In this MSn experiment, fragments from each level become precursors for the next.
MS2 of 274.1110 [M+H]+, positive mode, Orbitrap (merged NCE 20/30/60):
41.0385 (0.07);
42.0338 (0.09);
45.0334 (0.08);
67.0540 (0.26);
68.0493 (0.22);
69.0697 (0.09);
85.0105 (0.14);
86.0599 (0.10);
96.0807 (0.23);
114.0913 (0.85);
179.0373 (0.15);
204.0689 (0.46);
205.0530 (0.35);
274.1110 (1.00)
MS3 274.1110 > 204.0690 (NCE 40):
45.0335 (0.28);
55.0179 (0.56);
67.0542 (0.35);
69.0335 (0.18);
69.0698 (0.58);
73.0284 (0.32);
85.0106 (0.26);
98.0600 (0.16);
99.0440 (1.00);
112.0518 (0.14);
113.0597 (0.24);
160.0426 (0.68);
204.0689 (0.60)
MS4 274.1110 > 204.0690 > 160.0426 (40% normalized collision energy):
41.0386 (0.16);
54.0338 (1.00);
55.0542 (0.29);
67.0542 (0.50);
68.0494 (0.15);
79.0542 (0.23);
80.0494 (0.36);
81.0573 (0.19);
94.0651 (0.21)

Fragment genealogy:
C12H20NO4S+ -(C4H6O)-> C8H14NO3S+ -(C2H4O)-> C6H10NO2S+
Formula: C12H19NO4S
Smiles: O=C(C1CCCCS1(=O)=O)N1CCOCC12CC2
